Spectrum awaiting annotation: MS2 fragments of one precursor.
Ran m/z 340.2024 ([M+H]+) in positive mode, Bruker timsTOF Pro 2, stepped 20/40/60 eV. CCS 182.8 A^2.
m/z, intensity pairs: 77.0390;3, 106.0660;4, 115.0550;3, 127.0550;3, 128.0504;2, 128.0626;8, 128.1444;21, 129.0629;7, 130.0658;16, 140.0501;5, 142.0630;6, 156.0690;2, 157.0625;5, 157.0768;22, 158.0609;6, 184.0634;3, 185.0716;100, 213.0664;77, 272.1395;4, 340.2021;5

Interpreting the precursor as [M+H]+ gives M = 340.2024 - 1.0073, i.e. 339.1951 Da.
At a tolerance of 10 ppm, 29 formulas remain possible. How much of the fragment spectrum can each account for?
C20H25N3O2 +1.3 ppm, 94%
C10H23F2N9O2 +2.5 ppm, 72%
C15H26ClN7 +3.8 ppm, 81%
C16H21N9 +9.2 ppm, 69%
Given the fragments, C20H25N3O2 is the most plausible formula (+1.3 ppm; RDBE 10).
Fragment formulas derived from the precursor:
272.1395 C15H18N3O2+, loss of C5H8
213.0664 C12H9N2O2+, loss of C8H17N
185.0716 C11H9N2O+, loss of C9H17NO
157.0768 C10H9N2+, loss of C10H17NO2
128.1444 C8H18N+, loss of C12H8N2O2
106.0660 C7H8N+, loss of C13H18N2O2
77.0390 C6H5+, loss of C14H21N3O2; phenyl
What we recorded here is N-[(2-methylcyclopropyl)methyl]-2-(6-oxo-3-phenyl-1,6-dihydropyridazin-1-yl)-N-(propan-2-yl)acetamide, with formula C20H25N3O2 and SMILES CC1CC1CN(C(=O)Cn1nc(-c2ccccc2)ccc1=O)C(C)C.
